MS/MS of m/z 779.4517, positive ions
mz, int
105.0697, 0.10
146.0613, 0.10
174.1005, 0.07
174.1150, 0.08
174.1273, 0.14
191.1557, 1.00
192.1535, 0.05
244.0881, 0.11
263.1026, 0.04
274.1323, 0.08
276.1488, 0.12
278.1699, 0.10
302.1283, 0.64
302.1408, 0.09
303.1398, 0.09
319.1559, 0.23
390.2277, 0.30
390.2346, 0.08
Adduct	[2M+H]+
Neutral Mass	389.2216
Formula	C23H27N5O
Fragments	390.2277 C23H28N5O+; 319.1559 C19H19N4O+; 302.1283 C19H16N3O+; 191.1557 C12H19N2+; 174.1273 C12H16N+
Groups	tertiary amine; urea; benzene ring; pyrrolidine; pyrazole
Smiles	Cn1cc(-c2ccccc2)c(NC(=O)NCc2cccc(CN3CCCC3)c2)n1
Instrument	Bruker timsTOF Pro 2
Collision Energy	60 eV
Ccs	274.0
